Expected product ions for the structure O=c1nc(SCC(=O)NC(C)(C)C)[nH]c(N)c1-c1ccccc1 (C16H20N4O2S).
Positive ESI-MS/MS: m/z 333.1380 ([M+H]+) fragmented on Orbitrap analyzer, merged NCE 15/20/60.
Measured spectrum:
333.1374:12[C16H21N4O2S+] 260.0489:100[C12H10N3O2S+] 232.0541:9[C11H10N3OS+] 215.0274:6[C11H7N2OS+] 203.0273:40[C10H7N2OS+] 173.0710:14[C10H9N2O+] 144.0442:2 131.0603:4 117.0115:5 71.9901:2[C2H2NS+] 57.0698:3[C4H9+]
